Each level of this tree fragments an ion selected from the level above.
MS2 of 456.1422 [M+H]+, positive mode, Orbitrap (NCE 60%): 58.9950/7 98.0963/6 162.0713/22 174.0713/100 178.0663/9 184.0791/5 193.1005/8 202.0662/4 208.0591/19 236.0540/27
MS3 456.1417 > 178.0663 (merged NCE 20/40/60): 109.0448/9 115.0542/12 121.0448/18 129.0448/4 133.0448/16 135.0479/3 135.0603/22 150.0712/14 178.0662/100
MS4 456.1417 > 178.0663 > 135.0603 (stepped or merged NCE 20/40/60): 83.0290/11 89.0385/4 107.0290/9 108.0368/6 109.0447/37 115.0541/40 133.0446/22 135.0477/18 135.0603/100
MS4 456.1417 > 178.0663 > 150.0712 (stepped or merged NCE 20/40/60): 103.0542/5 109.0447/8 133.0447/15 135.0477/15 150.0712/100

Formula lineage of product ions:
C20H27FN3O4S2+ -(C10H18N2O3S2)-> C10H9FNO+ -(CHNO)-> C9H8F+
C20H27FN3O4S2+ -(C10H18N2O3S2)-> C10H9FNO+ -(CO)-> C9H9FN+
Formula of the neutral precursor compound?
C20H26FN3O4S2
Output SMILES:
CS(=O)(=O)NCC1CCCCN1C(=O)C1CSC2(c3ccc(F)cc3)CCC(=O)N12
